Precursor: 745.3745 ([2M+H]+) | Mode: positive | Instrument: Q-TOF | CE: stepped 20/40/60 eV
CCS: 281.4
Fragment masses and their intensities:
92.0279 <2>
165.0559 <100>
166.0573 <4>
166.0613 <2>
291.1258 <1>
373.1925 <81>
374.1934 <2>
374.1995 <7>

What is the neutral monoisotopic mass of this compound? 372.1849. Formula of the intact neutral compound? C21H25FN2O3. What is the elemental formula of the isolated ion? C42H51F2N4O6+. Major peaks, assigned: 373.1925 C21H26FN2O3+. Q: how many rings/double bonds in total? 10.
